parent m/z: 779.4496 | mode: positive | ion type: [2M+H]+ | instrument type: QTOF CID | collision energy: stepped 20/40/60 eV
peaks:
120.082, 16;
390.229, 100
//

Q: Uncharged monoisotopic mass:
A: 389.2216
Q: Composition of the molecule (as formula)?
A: C23H27N5O
Q: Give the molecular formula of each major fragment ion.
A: 390.229 C23H28N5O+, 120.082 C8H10N+
Q: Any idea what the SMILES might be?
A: CN(CCC(=O)Nc1cccc(-c2nnc3n2CCCCC3)c1)c1ccccc1
